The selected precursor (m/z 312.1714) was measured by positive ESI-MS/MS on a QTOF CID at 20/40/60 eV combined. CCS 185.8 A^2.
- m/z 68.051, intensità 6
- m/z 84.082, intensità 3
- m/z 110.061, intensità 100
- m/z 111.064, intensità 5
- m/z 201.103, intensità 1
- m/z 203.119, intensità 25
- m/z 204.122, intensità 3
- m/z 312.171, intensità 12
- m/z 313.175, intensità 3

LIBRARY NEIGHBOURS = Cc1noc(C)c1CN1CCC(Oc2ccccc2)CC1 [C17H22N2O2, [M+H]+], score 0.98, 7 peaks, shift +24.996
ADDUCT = [M+H]+
NEUTRAL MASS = 311.1634
CANDIDATE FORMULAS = C18H21N3O2 (+2.4 ppm), C16H26NO3P (-2.9 ppm), C13H27FNO4P (-6.6 ppm), C11H26FN5S2 (+8.9 ppm), C13H19F2N7 (-9.2 ppm); 24 CHNOPSFCl formulas within 10 ppm
FORMULA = C18H21N3O2
PRECURSOR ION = C18H22N3O2+
DIAGNOSTIC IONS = 84.082 = tetrahydropyridinium (piperidine type)
SMILES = Cc1noc(C)c1CN1CCC(Oc2ccc(C#N)cc2)CC1
